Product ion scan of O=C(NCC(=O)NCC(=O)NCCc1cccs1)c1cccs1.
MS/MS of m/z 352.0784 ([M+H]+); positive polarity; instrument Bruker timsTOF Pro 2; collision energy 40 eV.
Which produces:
picco 110.990: 100 = C5H3OS+; picco 111.027: 42 = C6H7S+; picco 128.053: 17 = C6H10NS+; picco 140.015: 10
picco 111.030: 9; picco 140.019: 9; picco 185.077: 5; picco 168.015: 4
Collision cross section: 185.3
